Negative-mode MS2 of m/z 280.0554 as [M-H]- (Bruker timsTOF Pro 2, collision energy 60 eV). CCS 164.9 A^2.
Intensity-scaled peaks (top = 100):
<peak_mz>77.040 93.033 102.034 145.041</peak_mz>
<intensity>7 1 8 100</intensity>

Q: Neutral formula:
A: C15H11N3OS
Q: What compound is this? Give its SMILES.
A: O=C(Nc1nc(-c2ccccc2)ns1)c1ccccc1
